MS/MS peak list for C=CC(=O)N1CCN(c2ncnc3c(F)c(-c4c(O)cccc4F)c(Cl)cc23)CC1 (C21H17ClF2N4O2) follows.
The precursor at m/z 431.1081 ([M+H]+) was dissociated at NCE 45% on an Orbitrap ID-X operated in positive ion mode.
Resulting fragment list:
mz	124.0753	82.0647	70.0648	96.0804	334.0559	69.0331	56.0492	71.0600	79.0538	55.0176	42.0337	377.0981
Abund	1.000	0.297	0.251	0.184	0.146	0.126	0.114	0.093	0.066	0.048	0.047	0.045
ann	C7H10NO+	C5H8N+	C4H8N+	C6H10N+	C16H11ClF2N3O+	C4H5O+	C3H6N+	-	-	C3H3O+	C2H4N+	C18H16ClF2N4O+
